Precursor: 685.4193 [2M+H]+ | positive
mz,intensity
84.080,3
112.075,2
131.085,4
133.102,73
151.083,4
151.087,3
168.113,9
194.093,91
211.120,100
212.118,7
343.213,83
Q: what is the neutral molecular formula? C19H26N4O2
Molecular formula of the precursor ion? C38H53N8O4+
Fragment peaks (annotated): 343.213 C19H27N4O2+; 211.120 C9H15N4O2+; 194.093 C9H12N3O2+; 168.113 C8H14N3O+; 133.102 C10H13+
Structure, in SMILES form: Cc1cc(C)cc(C(C)NC(=O)N2CCC(c3nc(C)no3)CC2)c1
Instrument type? Bruker timsTOF Pro 2
CE: stepped 20/40/60 eV
Collision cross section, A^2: 266.7
